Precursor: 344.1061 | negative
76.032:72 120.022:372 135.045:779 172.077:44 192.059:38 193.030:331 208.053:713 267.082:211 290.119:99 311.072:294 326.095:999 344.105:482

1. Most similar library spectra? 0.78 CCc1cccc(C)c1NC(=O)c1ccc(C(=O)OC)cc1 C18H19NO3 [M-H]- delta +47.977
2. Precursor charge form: [M-H]-
3. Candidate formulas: C19H20ClNO3 (+0.6 ppm), C14H17F2N3O5 (-0.7 ppm), C16H19F3NO2P (+8.2 ppm), C15H24NO4PS (-8.7 ppm); 76 CHNOPSFCl formulas within 10 ppm
4. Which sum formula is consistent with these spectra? C19H20ClNO3
5. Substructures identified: ester, amide, methoxy, benzene ring, aryl chloride
6. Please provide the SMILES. C(=O)(Nc1c(CC)ccc(Cl)c1CC)c1cccc(C(=O)OC)c1
7. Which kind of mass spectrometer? Bruker timsTOF Pro 2
8. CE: 40 eV
9. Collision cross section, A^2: 185.8
